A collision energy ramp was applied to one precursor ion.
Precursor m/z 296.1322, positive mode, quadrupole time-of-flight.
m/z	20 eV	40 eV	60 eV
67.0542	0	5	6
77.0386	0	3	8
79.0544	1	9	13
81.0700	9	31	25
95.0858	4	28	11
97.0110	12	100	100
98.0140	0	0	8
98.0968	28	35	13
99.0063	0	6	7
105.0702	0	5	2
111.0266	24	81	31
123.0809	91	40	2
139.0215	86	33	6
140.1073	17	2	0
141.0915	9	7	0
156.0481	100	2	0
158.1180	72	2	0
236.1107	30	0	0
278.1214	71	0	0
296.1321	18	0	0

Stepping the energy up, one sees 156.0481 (C7H10NOS+) lose its lead to 97.0110 (C5H5S+).
Question: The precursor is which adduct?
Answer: [M+H]+
Question: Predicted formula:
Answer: C15H21NO3S
Question: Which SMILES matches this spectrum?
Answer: O=C(O)CC1(NC(=O)CCc2ccsc2)CCCCC1
